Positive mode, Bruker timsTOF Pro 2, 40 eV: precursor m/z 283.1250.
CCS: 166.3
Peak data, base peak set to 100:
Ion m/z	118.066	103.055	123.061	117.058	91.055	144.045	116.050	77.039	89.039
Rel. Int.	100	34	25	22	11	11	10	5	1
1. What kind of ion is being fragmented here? [M+H]+
2. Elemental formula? C17H15FN2O
3. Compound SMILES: O=C(NCCc1ccc(F)cc1)c1cc2ccccn2c1
4. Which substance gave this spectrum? N-[2-(4-fluorophenyl)ethyl]indolizine-2-carboxamide
